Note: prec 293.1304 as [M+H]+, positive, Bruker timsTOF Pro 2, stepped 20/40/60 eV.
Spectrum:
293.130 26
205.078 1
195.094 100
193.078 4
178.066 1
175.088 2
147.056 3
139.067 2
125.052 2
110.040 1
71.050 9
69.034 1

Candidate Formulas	C15H17FN2O3 (+2.7 ppm), C12H22Cl2N4 (+3.3 ppm), C9H19F3N2O5 (-5.1 ppm), C13H14F2N6 (-5.7 ppm), C9H18FN6O2P (+6.3 ppm); 31 CHNOPSFCl formulas within 10 ppm
Formula	C15H17FN2O3
Fragments	195.094 C10H12FN2O+, 193.078 C10H10FN2O+, 71.050 C4H7O+
Groups	amide; lactam; benzene ring; aryl fluoride
Smiles	O=C(Nc1ccc(N2CCCC2=O)c(F)c1)C1CCCO1
